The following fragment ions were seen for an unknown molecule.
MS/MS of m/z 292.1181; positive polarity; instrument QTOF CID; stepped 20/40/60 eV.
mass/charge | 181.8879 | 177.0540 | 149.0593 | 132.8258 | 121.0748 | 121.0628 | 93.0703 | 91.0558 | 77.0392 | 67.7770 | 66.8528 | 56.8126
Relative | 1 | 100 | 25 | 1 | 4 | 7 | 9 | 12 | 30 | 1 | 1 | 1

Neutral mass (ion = [M+H]+): 292.1181 - 1.0073 = 291.1108 Da.
For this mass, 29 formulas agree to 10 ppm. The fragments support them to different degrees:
C15H17NO5 +0.5 ppm, 97%
C8H17N7O3S -1.8 ppm, 97%
C9H18N5O4P +4.1 ppm, 97%
C11H13N7O3 +9.7 ppm, 97%
Both C15H17NO5 and C11H13N7O3 account for the product ions equally. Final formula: C15H17NO5 (+0.5 ppm, RDBE 8).
Main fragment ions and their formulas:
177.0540 C10H9O3+, loss of C5H9NO2
149.0593 C9H9O2+, loss of C6H9NO3
93.0703 C7H9+, loss of C8H9NO5
91.0558 C7H7+, loss of C8H11NO5; benzyl/tropylium
77.0392 C6H5+, loss of C9H13NO5; phenyl
Fragmentation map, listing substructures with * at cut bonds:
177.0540 *C(C(=O)O)c1ccc2c(c1)CCO2
Taken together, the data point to O=C(NC(C(=O)O)c1ccc2c(c1)CCO2)C1CCCO1 (C15H17NO5).
